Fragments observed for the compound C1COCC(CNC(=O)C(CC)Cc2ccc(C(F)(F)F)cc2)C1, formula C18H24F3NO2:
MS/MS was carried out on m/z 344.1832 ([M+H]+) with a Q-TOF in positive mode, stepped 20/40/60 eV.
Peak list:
- major [over 30%]: 159.042, 344.184
- moderate [5 to 30%]: 109.045, 116.108, 201.089
- minor [up to 5%]: 324.178
Collision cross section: 176.1
